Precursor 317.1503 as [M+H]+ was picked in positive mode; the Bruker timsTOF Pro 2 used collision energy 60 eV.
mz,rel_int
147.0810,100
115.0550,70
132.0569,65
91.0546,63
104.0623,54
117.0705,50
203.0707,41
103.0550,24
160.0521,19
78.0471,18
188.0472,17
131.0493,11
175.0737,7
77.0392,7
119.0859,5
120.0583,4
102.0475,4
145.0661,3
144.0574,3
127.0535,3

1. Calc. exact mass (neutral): 316.1423
2. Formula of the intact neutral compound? C17H20N2O4
3. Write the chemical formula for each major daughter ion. 203.0707 C12H11O3+, 160.0521 C10H8O2+, 147.0810 C10H11O+, 132.0569 C9H8O+, 131.0493 C9H7O+, 117.0705 C9H9+, 115.0550 C9H7+, 77.0392 C6H5+
4. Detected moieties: amide, lactam, methoxy, benzene ring, piperazine, furan
5. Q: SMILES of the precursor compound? COc1cc(C)cc2c(C)c(C(=O)N3CC(=O)NC(C)C3)oc12
